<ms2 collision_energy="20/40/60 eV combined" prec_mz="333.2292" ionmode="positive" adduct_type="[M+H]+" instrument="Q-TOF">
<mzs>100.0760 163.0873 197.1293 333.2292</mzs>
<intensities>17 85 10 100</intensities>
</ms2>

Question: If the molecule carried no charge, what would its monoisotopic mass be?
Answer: 332.2212
Question: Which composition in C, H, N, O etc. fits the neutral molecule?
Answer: C18H28N4O2
Question: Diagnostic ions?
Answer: 100.0760 = methylene-morpholinium
Question: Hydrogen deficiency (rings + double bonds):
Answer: 7
Question: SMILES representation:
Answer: Cn1nc2c(c1C(=O)N1CCC(CN3CCOCC3)C1)CCCC2
